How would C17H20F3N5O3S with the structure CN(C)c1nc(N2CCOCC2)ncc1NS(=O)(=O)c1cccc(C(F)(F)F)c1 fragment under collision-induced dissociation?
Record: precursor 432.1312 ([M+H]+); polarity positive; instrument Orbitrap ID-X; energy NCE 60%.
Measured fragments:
178.108 <1.00> <C8H12N5+>
192.124 <0.37> <C9H14N5+>
177.113 <0.28> <C9H13N4+>
138.090 <0.28> <C6H10N4+>
163.098 <0.23> <C8H11N4+>
180.124 <0.17> <C8H14N5+>
193.132 <0.17> <C9H15N5+>
166.121 <0.17> <C8H14N4+>
165.113 <0.14> <C8H13N4+>
166.108 <0.13> <C7H12N5+>
180.088 <0.12>
164.093 <0.12> <C7H10N5+>
152.105 <0.09> <C7H12N4+>
153.100 <0.08> <C6H11N5+>
222.135 <0.08> <C10H16N5O+>
147.079 <0.07> <C8H9N3+>
